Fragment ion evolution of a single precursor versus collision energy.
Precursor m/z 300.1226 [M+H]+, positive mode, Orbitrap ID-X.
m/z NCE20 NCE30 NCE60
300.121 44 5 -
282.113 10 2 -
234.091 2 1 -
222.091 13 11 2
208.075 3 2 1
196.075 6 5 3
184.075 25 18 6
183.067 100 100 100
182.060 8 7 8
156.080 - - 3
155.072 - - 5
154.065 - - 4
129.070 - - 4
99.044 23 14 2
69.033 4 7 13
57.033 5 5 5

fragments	222.091 C15H12NO+, 184.075 C12H10NO+, 183.067 C12H9NO+, 99.044 C5H7O2+, 69.033 C4H5O+
formula	C17H17NO4
smiles	c1cccc2c1N(C1COCC(O)C1O)c1ccccc1O2
